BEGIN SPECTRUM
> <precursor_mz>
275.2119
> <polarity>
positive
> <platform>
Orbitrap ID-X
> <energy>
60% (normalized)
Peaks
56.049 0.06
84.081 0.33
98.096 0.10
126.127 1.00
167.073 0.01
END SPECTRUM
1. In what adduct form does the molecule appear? [M+H]+
2. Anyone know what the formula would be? C17H26N2O
3. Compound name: Ropivacaine
4. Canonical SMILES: CCCN1CCCCC1C(=O)Nc1c(C)cccc1C
